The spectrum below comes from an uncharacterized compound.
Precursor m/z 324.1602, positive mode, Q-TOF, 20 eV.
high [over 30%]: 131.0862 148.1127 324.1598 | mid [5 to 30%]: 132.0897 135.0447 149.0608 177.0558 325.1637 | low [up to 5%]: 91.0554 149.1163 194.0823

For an [M+H]+ ion, the uncharged species has mass 324.1602 - 1.0073 = 323.1529 Da.
There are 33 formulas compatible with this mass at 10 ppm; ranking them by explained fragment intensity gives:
C17H22FNO4 -1.1 ppm, 87%
C20H21NO3 +2.4 ppm, 87%
C17H25NO3S -8.0 ppm, 87%
C14H22N5O2P +5.6 ppm, 86%
Coverage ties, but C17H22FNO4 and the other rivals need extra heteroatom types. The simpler C20H21NO3 is right (+2.4 ppm; RDBE 11).
Assign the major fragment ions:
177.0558 C10H9O3+, loss of C10H13N
149.0608 C9H9O2+, loss of C11H13NO
148.1127 C10H14N+, loss of C10H8O3
135.0447 C8H7O2+, loss of C12H15NO
131.0862 C10H11+, loss of C10H11NO3
Fragmentation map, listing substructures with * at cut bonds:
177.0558 *C(=O)CCc1cccc2c1OCO2
149.0608 *CCc1cccc2c1OCO2
148.1127 *NCC1CCc2ccccc21
135.0447 *Cc1cccc2c1OCO2
Record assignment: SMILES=C(CC(=O)NCC1CCc2ccccc21)c1cccc2c1OCO2; formula=C20H21NO3
